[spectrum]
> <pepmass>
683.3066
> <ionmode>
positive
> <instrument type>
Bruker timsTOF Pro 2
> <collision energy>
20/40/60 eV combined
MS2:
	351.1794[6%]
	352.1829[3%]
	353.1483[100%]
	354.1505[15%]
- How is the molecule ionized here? [2M+Na]+
- What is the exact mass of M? 330.1580
- What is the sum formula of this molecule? C18H22N2O4
- Assign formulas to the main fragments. 353.1483 C18H22N2NaO4+
